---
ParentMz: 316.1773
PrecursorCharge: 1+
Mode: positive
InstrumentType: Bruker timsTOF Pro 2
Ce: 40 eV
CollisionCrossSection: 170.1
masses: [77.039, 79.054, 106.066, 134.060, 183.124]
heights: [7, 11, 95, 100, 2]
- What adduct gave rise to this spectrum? [M+H]+
- Calculate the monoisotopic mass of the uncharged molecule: 315.1695
- Formula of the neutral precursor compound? C16H21N5O2
- Determine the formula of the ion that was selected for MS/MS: C16H22N5O2+
- Main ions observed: 134.060 C8H8NO+; 106.066 C7H8N+; 77.039 C6H5+
- What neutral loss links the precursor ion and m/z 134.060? C8H14N4O
- Assigned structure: CCn1cnnc1C1CN(C(=O)c2ccc(C)nc2C)CCO1
